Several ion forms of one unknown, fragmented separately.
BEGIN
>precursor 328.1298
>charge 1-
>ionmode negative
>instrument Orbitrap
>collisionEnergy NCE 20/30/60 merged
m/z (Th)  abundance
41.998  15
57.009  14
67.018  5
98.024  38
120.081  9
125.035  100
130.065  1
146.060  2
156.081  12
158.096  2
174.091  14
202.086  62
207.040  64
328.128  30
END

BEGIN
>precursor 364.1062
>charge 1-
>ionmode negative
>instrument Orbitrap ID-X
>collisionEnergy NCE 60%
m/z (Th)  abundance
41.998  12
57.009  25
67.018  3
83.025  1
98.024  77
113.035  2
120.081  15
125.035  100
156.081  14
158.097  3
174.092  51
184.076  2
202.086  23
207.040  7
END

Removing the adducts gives 329.1371 from 328.1298 as [M-H]-; 329.1368 from 364.1062 as [M+Cl]-.
Predicted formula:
C17H19N3O4
Assign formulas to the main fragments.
from the [M+Cl]- precursor, 202.086 C12H12NO2-; 174.092 C11H12NO-; 125.035 C5H5N2O2-; 98.024 C4H4NO2-; 57.009 CHN2O-
Structure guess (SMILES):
Cc1ccc(NC(=O)CCC(=O)NNC(=O)c2ccco2)c(C)c1
Assigned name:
N-(2,4-dimethylphenyl)-4-[2-(2-furoyl)hydrazino]-4-oxobutanamide
